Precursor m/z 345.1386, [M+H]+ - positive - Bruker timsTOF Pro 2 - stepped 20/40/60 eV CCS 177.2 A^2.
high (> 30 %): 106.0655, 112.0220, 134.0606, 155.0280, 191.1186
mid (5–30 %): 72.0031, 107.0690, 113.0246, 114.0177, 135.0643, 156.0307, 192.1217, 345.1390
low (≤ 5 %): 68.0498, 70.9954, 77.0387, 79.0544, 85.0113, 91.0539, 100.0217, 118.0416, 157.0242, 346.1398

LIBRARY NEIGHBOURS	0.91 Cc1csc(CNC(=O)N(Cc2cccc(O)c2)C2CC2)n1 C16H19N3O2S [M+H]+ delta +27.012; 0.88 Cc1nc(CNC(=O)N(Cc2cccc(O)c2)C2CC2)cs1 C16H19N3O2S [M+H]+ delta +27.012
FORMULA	C17H20N4O2S
FRAGMENTS	191.1186 C11H15N2O+, 155.0280 C6H7N2OS+, 134.0606 C8H8NO+, 112.0220 C5H6NS+, 106.0655 C7H8N+, 79.0544 C6H7+, 77.0387 C6H5+
DIAGNOSTIC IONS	77.0387 = phenyl
GROUPS	amide; urea; benzene ring; thiazole
SMILES	C(c1ccc(C(N)=O)cc1)N(C(=O)NCc1nc(C)cs1)C1CC1
